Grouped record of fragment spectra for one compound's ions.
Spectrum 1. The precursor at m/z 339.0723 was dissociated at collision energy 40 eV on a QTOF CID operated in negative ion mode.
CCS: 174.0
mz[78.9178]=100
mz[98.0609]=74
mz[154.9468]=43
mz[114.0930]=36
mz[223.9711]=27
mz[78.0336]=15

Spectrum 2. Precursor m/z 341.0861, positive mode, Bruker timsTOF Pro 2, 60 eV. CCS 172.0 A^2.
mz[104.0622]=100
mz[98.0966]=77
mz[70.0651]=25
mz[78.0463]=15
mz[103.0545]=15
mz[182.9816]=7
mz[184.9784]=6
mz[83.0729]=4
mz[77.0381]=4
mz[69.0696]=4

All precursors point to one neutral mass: 340.0796 from 339.0723 as [M-H]-, 340.0788 from 341.0861 as [M+H]+.
1. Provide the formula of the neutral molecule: C15H21BrN2O2
2. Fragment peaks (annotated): from the [M-H]- precursor, 223.9711 C9H7BrNO-; 114.0930 C6H12NO-; 98.0609 C5H8NO-; 78.9178 Br-; 78.0336 C5H4N-
3. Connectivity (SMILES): c1(Br)ccc(C(C)NC(=O)N2CCCC(C)(O)C2)cc1
